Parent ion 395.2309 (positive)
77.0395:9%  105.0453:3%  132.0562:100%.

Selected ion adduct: [M+H]+. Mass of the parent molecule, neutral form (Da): 394.2230. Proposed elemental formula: C20H26N8O. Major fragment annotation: 132.0562 C7H6N3+. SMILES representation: Cc1nc(C(=O)N(C)C)nc(N2CCC(NCc3cnn4ncccc34)C2)c1C. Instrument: Bruker timsTOF Pro 2. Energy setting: 60 eV. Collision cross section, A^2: 183.7.
